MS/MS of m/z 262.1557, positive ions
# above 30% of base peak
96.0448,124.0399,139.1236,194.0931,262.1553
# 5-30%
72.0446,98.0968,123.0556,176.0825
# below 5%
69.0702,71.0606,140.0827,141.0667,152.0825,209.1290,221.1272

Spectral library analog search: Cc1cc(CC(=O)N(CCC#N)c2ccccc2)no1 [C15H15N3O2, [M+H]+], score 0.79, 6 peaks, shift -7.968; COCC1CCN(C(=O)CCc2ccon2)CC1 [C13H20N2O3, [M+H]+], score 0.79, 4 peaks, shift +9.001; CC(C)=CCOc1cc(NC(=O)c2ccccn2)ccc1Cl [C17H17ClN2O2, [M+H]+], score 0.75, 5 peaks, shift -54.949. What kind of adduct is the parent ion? [M+H]+. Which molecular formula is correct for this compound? C14H19N3O2. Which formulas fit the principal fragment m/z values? 139.1236 C8H15N2+, 124.0399 C6H6NO2+, 96.0448 C5H6NO+. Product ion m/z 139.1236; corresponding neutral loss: C6H5NO2. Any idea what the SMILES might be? Cc1cc(CC(=O)N(CCC#N)CC2CCC2)no1. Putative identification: N-(2-cyanoethyl)-N-(cyclobutylmethyl)-2-(5-methyl-1,2-oxazol-3-yl)acetamide. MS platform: Bruker timsTOF Pro 2. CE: 20 eV. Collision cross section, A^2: 161.4.
